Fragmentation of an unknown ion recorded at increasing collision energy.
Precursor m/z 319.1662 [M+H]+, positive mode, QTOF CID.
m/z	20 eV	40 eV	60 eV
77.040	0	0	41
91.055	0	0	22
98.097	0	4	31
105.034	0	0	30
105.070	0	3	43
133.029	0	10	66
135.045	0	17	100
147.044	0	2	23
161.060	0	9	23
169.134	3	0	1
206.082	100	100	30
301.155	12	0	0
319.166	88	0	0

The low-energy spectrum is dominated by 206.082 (C11H12NO3+), the high-energy spectrum by 135.045 (C8H7O2+).
Q: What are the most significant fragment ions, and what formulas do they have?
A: 301.155 C17H21N2O3+; 206.082 C11H12NO3+; 161.060 C10H9O2+; 147.044 C9H7O2+; 135.045 C8H7O2+; 133.029 C8H5O2+; 105.070 C8H9+; 105.034 C7H5O+
Q: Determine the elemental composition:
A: C17H22N2O4
Q: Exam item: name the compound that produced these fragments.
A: 4-[2-oxo-2-(piperidin-1-yl)ethyl]-2,3,4,5-tetrahydro-1,4-benzoxazepine-9-carboxylic acid
Q: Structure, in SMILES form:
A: O=C(O)c1cccc2c1OCCN(CC(=O)N1CCCCC1)C2
